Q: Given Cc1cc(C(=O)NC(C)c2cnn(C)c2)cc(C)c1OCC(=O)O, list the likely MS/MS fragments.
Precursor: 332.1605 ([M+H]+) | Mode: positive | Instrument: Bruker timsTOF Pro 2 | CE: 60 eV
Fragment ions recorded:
# abundant (> 30 %)
109.077
# less abundant (5–30 %)
68.050 / 77.039 / 80.051 / 82.066 / 83.062 / 91.055 / 93.071 / 110.072 / 120.057 / 121.065 / 124.087 / 149.060
# low abundance (≤ 5 %)
93.046 / 94.053 / 137.059
